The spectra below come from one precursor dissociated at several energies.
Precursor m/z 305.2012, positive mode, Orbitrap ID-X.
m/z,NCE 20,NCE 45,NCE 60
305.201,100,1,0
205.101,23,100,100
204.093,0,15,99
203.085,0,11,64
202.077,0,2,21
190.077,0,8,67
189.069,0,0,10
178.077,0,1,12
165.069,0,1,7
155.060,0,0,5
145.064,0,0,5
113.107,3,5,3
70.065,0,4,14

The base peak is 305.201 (C21H25N2+) when the collision energy is low and 205.101 (C16H13+) when it is high.
Question: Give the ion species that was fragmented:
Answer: [M+H]+
Question: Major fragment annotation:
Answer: 205.101 C16H13+, 204.093 C16H12+, 203.085 C16H11+, 202.077 C16H10+, 190.077 C15H10+, 178.077 C14H10+, 70.065 C4H8N+
Question: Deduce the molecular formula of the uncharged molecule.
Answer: C21H24N2
Question: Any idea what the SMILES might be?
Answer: CN1CCN(CC2c3ccccc3C=Cc3ccccc32)CC1
